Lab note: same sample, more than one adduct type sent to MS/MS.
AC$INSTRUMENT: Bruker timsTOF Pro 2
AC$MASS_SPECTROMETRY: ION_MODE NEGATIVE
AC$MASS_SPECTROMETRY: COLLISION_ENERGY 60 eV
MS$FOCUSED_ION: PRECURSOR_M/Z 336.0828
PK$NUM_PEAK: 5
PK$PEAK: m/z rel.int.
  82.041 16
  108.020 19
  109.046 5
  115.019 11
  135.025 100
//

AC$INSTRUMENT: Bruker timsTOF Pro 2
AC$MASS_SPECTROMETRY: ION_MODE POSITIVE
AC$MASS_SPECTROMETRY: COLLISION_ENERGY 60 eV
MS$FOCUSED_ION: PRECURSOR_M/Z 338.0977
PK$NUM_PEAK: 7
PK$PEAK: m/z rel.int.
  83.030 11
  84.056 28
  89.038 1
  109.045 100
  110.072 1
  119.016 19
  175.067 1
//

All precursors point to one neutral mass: 337.0901 from 336.0828 as [M-H]-; 337.0904 from 338.0977 as [M+H]+.
{"formula": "C15H16FN3O3S", "fragments": "from the [M+H]+ precursor, 119.016 C4H7O2S+, 109.045 C7H6F+, 84.056 C3H6N3+", "smiles": "O=C(Cc1cccc(F)c1)Nc1ccnn1C1CCS(=O)(=O)C1"}
